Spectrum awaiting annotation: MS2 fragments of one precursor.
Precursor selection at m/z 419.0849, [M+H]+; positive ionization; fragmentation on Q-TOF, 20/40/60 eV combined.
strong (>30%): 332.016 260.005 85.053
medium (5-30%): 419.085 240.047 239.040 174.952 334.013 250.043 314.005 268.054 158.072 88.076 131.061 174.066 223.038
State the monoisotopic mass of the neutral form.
418.0769
Parent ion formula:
C18H19N4O4S2+
Fragment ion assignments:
332.016 C14H10N3O3S2+, 260.005 C9H10NO4S2+, 174.952 C5H3O3S2+
Any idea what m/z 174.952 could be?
C5H3O3S2+
Can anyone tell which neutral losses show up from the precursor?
C4H9NO (morpholine) to 332.016
What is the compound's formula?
C18H18N4O4S2
Calculate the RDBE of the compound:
12
Groups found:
amide; sulfonamide; benzene ring; morpholine; thiophene; pyrazole
2D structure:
O=C(Nc1cccc(-c2ccn[nH]2)c1)c1sccc1S(=O)(=O)N1CCOCC1
